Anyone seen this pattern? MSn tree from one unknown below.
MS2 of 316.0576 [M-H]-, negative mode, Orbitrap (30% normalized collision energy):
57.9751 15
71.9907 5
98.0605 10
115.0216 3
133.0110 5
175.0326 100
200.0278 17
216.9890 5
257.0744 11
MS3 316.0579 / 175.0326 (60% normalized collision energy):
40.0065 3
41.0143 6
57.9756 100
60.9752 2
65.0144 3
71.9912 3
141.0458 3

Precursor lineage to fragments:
C15H14N3OS2-, minus C6H7NOS gives C9H7N2S-
Question: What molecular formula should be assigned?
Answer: C15H15N3OS2
Question: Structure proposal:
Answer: O=C(NC(=S)Nc1nc(-c2ccccc2)cs1)C1CCC1
